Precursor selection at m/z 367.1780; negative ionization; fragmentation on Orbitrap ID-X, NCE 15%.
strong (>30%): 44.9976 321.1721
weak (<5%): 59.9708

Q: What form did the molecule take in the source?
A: [M+HCOO]-
Q: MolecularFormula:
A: C19H22N4O
Q: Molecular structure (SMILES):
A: Cc1c(-c2cccc(NC(=O)CC(C)(C)C)c2)nc2ncccn12
